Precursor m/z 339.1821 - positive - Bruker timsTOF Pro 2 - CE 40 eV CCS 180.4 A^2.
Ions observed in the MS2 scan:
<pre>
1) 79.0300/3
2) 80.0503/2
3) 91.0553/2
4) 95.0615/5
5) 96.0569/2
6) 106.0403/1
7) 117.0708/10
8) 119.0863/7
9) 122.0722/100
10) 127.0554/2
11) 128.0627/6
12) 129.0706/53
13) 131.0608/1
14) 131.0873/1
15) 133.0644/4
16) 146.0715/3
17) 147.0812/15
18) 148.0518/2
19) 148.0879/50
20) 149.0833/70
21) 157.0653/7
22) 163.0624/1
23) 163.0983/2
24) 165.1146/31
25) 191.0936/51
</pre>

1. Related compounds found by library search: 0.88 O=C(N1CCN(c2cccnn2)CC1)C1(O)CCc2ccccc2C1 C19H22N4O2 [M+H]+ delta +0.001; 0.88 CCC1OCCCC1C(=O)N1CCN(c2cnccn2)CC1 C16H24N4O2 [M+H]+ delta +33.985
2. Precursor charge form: [M+H]+
3. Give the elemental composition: C19H22N4O2
4. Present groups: amide; alcohol; benzene ring; piperazine; pyrimidine
5. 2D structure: O=C(N1CCN(c2ncccn2)CC1)C1(O)CCc2ccccc2C1
6. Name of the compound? 2-[4-(pyrimidin-2-yl)piperazine-1-carbonyl]-1,2,3,4-tetrahydronaphthalen-2-ol
